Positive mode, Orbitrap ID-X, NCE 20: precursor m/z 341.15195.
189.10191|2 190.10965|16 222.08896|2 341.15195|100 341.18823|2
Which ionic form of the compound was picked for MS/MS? [M+H]+. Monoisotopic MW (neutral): 340.1457. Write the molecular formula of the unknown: C16H24N2O4S. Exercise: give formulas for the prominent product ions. 190.10965 C11H14N2O+. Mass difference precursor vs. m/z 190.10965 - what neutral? C5H11O3S. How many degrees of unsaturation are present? 6. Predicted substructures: lactam, aniline nitrogen, sulfonamide, benzene ring. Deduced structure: N1(CC)C(=O)CCc2cc(NS(=O)(=O)CCOC(C)C)ccc21.
